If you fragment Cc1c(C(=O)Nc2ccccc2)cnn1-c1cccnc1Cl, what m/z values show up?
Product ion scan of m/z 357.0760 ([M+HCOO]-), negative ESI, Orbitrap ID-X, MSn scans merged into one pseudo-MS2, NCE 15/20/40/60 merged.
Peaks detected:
44.9977[16%] / 50.0035[10%] / 64.0191[23%] C4H2N- / 91.0302[39%] C5H3N2- / 92.0506[4%] C6H6N- / 127.0068[100%] / 155.0489[7%] / 156.0565[45%] C9H6N3- / 192.0332[77%] C9H7ClN3- / 203.0380[5%] / 311.0699[81%] C16H12ClN4O-
